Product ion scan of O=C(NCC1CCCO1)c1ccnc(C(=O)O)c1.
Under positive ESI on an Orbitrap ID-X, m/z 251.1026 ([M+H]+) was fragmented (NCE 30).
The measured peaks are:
**above 30% of base peak** 106.0287, 223.1082, 251.1031, 123.0553, 82.0651, 108.0444, 205.0975, 162.0915
**5-30%** 163.0504, 55.0542, 161.0711, 85.0647, 207.1132, 83.0491, 139.0503, 187.0869, 160.0760, 67.0541, 120.0445, 135.0554
